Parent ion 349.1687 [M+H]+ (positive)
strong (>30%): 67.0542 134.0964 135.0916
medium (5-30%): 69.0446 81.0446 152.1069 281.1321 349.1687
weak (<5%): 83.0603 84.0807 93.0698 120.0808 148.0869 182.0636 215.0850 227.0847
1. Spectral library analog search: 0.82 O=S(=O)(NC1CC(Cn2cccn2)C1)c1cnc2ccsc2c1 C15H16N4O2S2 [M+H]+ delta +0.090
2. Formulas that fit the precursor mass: C17H24N4O2S (-1.6 ppm), C17H21F5N2 (-3.1 ppm), C25H20N2 (-3.5 ppm), C10H24N10S2 (-3.6 ppm); 28 CHNOPSFCl formulas within 5 ppm
3. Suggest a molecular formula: C17H24N4O2S
4. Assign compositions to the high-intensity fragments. 135.0916 C8H11N2+, 134.0964 C9H12N+, 67.0542 C5H7+
5. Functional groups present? aniline nitrogen; sulfonamide; benzene ring; pyrazole
6. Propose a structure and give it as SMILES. Cc1ccc(S(=O)(=O)NC2CC(Cn3cccn3)C2)cc1N(C)C
7. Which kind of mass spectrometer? Orbitrap ID-X
8. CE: 30% (normalized)
